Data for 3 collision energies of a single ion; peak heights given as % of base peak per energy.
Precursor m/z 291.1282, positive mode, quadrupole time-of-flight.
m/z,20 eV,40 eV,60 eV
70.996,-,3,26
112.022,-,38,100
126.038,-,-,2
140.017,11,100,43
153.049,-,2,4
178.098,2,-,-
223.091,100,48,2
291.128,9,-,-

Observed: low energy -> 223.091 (C11H15N2OS+) base peak; high energy -> 112.022 (C5H6NS+) base peak.
Q: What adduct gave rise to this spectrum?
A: [M+H]+
Q: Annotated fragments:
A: 223.091 C11H15N2OS+; 140.017 C6H6NOS+; 112.022 C5H6NS+
Q: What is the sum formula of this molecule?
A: C14H18N4OS
Q: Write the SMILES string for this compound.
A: Cc1nc(C)c(C(=O)N2CCCC2Cn2cccn2)s1
Q: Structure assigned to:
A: 2,4-dimethyl-5-{2-[(1H-pyrazol-1-yl)methyl]pyrrolidine-1-carbonyl}-1,3-thiazole
